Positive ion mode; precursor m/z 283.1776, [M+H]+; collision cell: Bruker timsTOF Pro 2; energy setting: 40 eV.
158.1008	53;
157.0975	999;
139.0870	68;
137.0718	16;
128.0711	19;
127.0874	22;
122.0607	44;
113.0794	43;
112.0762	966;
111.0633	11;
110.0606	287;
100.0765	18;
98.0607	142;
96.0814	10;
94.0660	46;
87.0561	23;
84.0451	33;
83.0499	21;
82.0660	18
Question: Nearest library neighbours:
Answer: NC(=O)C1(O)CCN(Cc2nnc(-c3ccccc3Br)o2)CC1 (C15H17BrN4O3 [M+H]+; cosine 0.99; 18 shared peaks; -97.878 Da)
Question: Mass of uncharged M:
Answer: 282.1692
Question: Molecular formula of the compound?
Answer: C13H22N4O3
Question: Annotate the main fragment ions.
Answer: 157.0975 C7H13N2O2+; 112.0762 C6H10NO+; 110.0606 C6H8NO+
Question: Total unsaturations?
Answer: 5
Question: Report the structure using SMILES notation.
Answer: c1(CN2CCC(O)(C(N)=O)CC2)noc(CCCC)n1
Question: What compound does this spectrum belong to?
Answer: 1-[(5-butyl-1,2,4-oxadiazol-3-yl)methyl]-4-hydroxypiperidine-4-carboxamide
